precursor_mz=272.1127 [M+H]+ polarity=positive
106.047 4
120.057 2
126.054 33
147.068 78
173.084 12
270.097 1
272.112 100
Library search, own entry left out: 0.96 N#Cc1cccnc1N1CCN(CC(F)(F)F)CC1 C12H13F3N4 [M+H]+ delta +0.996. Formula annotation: C11H12F3N5. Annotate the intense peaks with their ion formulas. 173.084 C9H9N4+, 147.068 C7H7N4+, 126.054 C4H7F3N+, 106.047 C4H6F2N+. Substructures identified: tertiary amine, nitrile, piperazine, trifluoromethyl. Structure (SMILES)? N#Cc1cnc(N2CCN(CC(F)(F)F)CC2)cn1. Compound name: 5-[4-(2,2,2-trifluoroethyl)piperazin-1-yl]pyrazine-2-carbonitrile. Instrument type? Bruker timsTOF Pro 2. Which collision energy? 20 eV. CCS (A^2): 162.2.
